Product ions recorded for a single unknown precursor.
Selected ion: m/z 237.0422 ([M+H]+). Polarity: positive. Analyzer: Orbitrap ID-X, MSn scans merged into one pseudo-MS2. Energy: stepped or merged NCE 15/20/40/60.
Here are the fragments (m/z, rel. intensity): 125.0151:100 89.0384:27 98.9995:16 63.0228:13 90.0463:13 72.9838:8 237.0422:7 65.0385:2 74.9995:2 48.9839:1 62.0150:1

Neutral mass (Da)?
236.0353
What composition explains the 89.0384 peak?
C7H5+
Diagnostic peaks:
125.0151 = chlorobenzyl
MolecularFormula:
C11H9ClN2O2
Translate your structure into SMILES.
O=C(O)c1cnn(Cc2cccc(Cl)c2)c1
